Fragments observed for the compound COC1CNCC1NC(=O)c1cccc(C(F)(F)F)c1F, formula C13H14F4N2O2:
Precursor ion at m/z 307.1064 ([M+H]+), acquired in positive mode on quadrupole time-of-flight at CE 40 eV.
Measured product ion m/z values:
191.012 (100), 68.050 (98), 208.039 (11), 163.017 (8), 152.082 (5), 231.055 (3), 177.032 (2), 122.072 (2)
Ion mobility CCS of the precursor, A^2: 167.0
